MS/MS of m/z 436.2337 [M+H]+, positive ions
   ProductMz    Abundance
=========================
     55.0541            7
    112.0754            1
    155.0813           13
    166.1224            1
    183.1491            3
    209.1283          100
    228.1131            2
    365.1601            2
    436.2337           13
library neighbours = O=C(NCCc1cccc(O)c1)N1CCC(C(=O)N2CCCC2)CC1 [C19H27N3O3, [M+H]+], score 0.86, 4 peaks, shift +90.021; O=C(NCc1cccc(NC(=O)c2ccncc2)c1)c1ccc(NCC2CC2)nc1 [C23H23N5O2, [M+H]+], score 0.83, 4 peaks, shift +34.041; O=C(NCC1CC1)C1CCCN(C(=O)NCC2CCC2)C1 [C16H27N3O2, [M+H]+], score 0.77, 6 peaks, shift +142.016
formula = C24H29N5O3
fragments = 209.1283 C11H17N2O2+, 155.0813 C7H11N2O2+, 55.0541 C4H7+
groups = amide, urea, benzene ring, piperidine
smiles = O=C(Nc1ccccc1)Nc1ccc(NC(=O)N2CCCC(C(=O)NCC3CC3)C2)cc1
name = N3-(CYCLOPROPYLMETHYL)-N1-{4-[(PHENYLCARBAMOYL)AMINO]PHENYL}PIPERIDINE-1,3-DICARBOXAMIDE
instrument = Orbitrap ID-X
collision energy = NCE 20
